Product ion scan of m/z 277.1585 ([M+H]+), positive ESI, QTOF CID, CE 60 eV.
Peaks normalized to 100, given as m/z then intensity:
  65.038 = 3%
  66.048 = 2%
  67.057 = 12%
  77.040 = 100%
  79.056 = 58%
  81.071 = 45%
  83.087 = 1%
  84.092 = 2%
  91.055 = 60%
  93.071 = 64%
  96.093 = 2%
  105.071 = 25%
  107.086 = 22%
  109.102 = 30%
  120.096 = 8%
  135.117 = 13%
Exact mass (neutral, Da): 276.1508. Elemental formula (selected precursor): C12H25N2O3S+. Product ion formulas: 93.071 C7H9+, 91.055 C7H7+, 81.071 C6H9+, 79.056 C6H7+, 77.040 C6H5+. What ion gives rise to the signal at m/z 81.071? C6H9+. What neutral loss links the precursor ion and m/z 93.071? C5H16N2O3S. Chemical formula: C12H24N2O3S. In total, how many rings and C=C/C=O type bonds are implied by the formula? 2. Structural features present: amide, sulfonamide. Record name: 3-cyclohexyl-N-(2-sulfamoylethyl)butanamide. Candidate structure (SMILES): CC(CC(=O)NCCS(N)(=O)=O)C1CCCCC1.
